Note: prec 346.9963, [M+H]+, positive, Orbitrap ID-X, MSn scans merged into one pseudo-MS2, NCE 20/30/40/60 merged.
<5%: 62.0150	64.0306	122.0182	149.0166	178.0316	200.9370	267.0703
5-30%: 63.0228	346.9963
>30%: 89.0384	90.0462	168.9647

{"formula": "C14H11BrN4S", "fragments": "168.9647 C7H6Br+; 90.0462 C7H6+; 89.0384 C7H5+", "smiles": "Brc1ccc(CSc2ccc(-n3cccn3)nn2)cc1"}
